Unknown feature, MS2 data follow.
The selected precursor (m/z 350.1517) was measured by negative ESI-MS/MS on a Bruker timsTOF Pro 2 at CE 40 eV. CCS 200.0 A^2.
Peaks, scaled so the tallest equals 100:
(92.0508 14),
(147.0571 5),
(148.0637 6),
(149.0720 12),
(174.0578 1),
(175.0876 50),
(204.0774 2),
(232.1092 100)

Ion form [M-H]-; neutral M computed as 350.1517 + 1.0073 = 351.1590.
Filtering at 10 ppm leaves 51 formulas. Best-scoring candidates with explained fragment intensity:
C13H21N9OS 0.0 ppm, 100%
C17H22FN3O4 -1.3 ppm, 100%
C20H21N3O3 +2.0 ppm, 100%
Tie-break: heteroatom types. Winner C20H21N3O3 (+2.0 ppm, RDBE 12); runner-up C13H21N9OS needs more element kinds.
Fragment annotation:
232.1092 C12H14N3O2-, loss of C8H6O
175.0876 C10H11N2O-, loss of C10H9NO2
149.0720 C8H9N2O-, loss of C12H11NO2
148.0637 C8H8N2O-, loss of C12H12NO2
147.0571 C8H7N2O-, loss of C12H13NO2
92.0508 C6H6N-, loss of C14H14N2O3
Bond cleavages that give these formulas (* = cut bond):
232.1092 *NCC(=O)Nc1ccc(C(=O)NC2CC2)cc1
175.0876 *Nc1ccc(C(=O)NC2CC2)cc1
149.0720 *NCC(=O)Nc1ccc(*)cc1
148.0637 *NCC(=O)Nc1ccc(*)cc1
The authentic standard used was N-cyclopropyl-4-[2-(2-phenylacetamido)acetamido]benzamide, C20H21N3O3, SMILES O=C(Cc1ccccc1)NCC(=O)Nc1ccc(C(=O)NC2CC2)cc1.
